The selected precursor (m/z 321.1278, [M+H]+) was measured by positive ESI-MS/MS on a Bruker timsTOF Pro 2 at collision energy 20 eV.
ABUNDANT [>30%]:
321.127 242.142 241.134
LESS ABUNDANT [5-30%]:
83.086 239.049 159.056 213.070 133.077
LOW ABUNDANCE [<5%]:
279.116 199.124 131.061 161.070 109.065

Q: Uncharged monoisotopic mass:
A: 320.1195
Q: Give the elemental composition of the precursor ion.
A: C16H21N2O3S+
Q: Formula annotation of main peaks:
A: 279.116 C14H19N2O2S+; 242.142 C15H18N2O+; 241.134 C15H17N2O+; 239.049 C10H11N2O3S+; 213.070 C9H13N2O2S+; 159.056 C9H7N2O+; 133.077 C8H9N2+; 83.086 C6H11+
Q: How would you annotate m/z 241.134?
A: C15H17N2O+
Q: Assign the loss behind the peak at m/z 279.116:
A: C2H2O
Q: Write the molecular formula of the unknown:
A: C16H20N2O3S
Q: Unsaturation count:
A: 8
Q: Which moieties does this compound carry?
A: amide, aniline nitrogen, sulfonamide, benzene ring
Q: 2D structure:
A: CS(=O)(=O)N1CCc2c(NC(=O)CC3C=CCC3)cccc21
